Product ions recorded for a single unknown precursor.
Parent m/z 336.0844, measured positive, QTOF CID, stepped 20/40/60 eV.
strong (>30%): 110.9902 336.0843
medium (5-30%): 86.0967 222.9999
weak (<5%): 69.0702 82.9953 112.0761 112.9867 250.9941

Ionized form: [M+H]+
What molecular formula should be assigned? C15H17N3O2S2
Proposed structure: CC1CCCN1C(=O)Cc1csc(NC(=O)c2cccs2)n1
